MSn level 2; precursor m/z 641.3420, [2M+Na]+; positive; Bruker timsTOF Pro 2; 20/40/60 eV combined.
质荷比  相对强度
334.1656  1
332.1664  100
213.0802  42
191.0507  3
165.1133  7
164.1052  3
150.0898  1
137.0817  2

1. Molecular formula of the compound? C17H27NO2S
2. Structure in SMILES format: CCC(C)(C)NC(=O)C(C)S(=O)Cc1cc(C)ccc1C
